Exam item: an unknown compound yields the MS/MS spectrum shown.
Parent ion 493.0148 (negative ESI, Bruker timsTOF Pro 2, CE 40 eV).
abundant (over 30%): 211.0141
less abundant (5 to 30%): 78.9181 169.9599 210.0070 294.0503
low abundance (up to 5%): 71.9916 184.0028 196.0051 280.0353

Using [M-H]-, the arithmetic 493.0148 + 1.0073 gives 494.0221 Da for M.
Allowing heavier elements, C20H17BrF2N4O2S fits at -0.6 ppm (RDBE 13).
Interpretation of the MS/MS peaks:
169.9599 C6H5BrN-, loss of C14H11F2N3O2S
78.9181 Br-, loss of C20H16F2N4O2S; bromide
It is 2-({[(2-bromophenyl)carbamoyl]methyl}(methyl)amino)-N-[4-(3,4-difluorophenyl)-1,3-thiazol-2-yl]acetamide, C20H17BrF2N4O2S; SMILES string CN(CC(=O)Nc1nc(-c2ccc(F)c(F)c2)cs1)CC(=O)Nc1ccccc1Br.
